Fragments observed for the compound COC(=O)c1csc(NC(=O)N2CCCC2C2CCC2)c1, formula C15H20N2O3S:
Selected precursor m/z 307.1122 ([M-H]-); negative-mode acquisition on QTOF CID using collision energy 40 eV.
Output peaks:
84.975:32 95.991:541[C4H2NS-] 96.082:24[C6H10N-] 111.986:60[C4H2NOS-] 114.985:239 124.994:123[C5H3NOS-] 138.973:92[C5HNO2S-] 155.004:999[C6H5NO2S-] 181.991:117[C7H4NO3S-] 215.118:21 248.099:25[C13H16N2OS-] 307.112:239[C15H19N2O3S-]
CCS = 179.4
